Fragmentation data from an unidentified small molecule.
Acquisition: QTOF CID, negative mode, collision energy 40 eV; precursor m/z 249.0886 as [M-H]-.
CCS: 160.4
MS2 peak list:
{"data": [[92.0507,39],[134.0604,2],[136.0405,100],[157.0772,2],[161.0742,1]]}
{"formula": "C12H14N2O4", "smiles": "O1CCN(C(=O)c2cccc(C)n2)C(C(=O)O)C1"}
